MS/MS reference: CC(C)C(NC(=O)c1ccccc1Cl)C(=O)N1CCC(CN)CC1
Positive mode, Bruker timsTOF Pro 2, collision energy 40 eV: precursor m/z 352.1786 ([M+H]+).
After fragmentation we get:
98.097:59 111.000:3 115.123:8 138.995:100 210.069:9
